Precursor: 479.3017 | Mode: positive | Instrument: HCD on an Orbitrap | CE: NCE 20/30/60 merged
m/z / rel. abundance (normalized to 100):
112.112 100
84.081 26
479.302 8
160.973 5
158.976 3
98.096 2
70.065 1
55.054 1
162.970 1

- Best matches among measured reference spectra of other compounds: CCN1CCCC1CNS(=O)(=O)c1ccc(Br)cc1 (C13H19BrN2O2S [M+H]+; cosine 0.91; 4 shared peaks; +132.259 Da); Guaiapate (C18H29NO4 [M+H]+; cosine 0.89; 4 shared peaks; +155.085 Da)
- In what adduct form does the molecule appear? [M+H]+
- Theoretical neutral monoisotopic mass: 478.2944
- Possible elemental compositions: C28H38N4O3 (+0.1 ppm), C16H38F4N10S (+1.4 ppm), C23H39ClN8O (+1.9 ppm), C18H36F6N8 (-4.8 ppm); 45 CHNOPSFCl formulas within 5 ppm
- Molecular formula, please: C28H38N4O3
- Top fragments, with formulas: 112.112 C7H14N+, 84.081 C5H10N+
- Annotated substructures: methoxy; tertiary amine; benzene ring; pyridine; piperidine; pyrrolidine; furan
- Connectivity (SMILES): COc1cc2c(NC3CCN(C)CC3)cc(-c3ccc(C)o3)nc2cc1OCCCN1CCCC1
